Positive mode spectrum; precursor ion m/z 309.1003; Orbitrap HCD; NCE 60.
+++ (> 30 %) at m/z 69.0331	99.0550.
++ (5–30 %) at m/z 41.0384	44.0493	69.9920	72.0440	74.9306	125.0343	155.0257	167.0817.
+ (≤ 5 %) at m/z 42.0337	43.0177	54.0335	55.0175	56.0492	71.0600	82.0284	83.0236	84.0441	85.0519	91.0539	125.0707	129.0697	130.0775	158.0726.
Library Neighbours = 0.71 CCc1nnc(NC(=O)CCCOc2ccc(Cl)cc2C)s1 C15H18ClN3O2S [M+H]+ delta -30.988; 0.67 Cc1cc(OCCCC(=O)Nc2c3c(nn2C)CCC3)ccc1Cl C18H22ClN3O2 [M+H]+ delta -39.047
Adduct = [M+H]+
Formula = C15H17ClN2O3
Precursor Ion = C15H18ClN2O3+
Fragments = 167.0817 C8H11N2O2+; 155.0257 C8H8ClO+; 125.0343 C5H5N2O2+; 99.0550 C4H7N2O+; 72.0440 C3H6NO+; 69.0331 C4H5O+; 44.0493 C2H6N+; 41.0384 C3H5+
Groups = amide; benzene ring; aryl chloride
Smiles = Cc1cc(NC(=O)CCCOc2ccc(Cl)cc2C)no1
Name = 4-(4-chloro-2-methylphenoxy)-N-(5-methyl-1,2-oxazol-3-yl)butanamide
